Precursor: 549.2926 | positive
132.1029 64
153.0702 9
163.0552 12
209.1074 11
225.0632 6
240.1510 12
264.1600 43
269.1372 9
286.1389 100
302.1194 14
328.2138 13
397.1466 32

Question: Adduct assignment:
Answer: [2M+Na]+
Question: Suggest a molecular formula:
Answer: C15H21NO3
Question: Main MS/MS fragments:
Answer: 286.1389 C15H21NNaO3+, 132.1029 C6H14NO2+
Question: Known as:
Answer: ethyl 2-[N-ethyl-2-(4-methylphenyl)acetamido]acetate
Question: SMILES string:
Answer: CCOC(=O)CN(CC)C(=O)Cc1ccc(C)cc1
Question: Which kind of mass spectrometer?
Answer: Bruker timsTOF Pro 2
Question: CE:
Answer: stepped 20/40/60 eV
Question: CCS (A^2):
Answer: 220.2
